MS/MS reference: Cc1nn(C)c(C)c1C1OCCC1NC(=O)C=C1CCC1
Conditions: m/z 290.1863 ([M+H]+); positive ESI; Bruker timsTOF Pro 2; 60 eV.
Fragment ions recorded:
> 30 %: 95.0498 [C6H7O+] / 109.0767 [C6H9N2+] / 111.0927 [C6H11N2+] / 123.0929 [C7H11N2+]
5–30 %: 67.0187 [C4H3O+] / 77.0391 [C6H5+] / 82.0657 [C5H8N+] / 86.0606 [C4H8NO+] / 94.0657 [C6H8N+] / 135.0933 [C8H11N2+] / 137.1079 [C8H13N2+] / 139.0874 [C7H11N2O+] / 146.0845 [C9H10N2+] / 149.1084 [C9H13N2+] / 150.1034 [C8H12N3+] / 151.1108
Collision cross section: 170.7
